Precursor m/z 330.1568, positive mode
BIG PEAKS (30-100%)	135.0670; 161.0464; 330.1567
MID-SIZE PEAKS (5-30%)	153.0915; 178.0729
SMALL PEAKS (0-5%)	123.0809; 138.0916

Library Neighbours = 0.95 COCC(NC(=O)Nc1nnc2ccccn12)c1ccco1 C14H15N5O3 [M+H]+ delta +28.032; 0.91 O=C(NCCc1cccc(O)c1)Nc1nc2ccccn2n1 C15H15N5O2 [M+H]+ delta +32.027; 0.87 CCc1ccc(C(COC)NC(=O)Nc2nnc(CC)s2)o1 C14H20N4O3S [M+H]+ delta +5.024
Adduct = [M+H]+
Candidate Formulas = C16H19N5O3 (+2.2 ppm), C16H27NO2S2 (+3.7 ppm), C11H28ClN5S2 (+6.3 ppm), C13H20F5N3O (-9.5 ppm); 41 CHNOPSFCl formulas within 10 ppm
Formula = C16H19N5O3
Groups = methoxy, urea, pyridine, furan
Smiles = CCc1ccc(C(COC)NC(=O)Nc2nnc3ccccn23)o1
Instrument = Bruker timsTOF Pro 2
Collision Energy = 20 eV
Ccs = 182.8
